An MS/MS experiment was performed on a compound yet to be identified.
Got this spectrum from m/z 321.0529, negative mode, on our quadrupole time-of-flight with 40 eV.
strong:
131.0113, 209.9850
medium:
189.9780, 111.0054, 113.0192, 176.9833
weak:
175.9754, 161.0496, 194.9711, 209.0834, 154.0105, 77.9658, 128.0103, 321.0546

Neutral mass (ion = [M-H]-): 321.0529 + 1.0073 = 322.0602 Da.
Of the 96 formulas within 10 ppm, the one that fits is C12H13F3N2O3S (+0.9 ppm, RDBE 6).
Fragment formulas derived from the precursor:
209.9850 C6H3F3NO2S-, loss of C6H9NO
189.9780 C6H2F2NO2S-, loss of C6H10FNO
131.0113 C6H2F3-, loss of C6H10N2O3S
111.0054 C6HF2-, loss of C6H11FN2O3S
Likely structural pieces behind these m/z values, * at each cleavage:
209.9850 *NS(=O)(=O)c1ccc(F)c(F)c1F
131.0113 *c1ccc(F)c(F)c1F
Note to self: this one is O=C1NCCCCC1NS(=O)(=O)c1ccc(F)c(F)c1F, C12H13F3N2O3S.
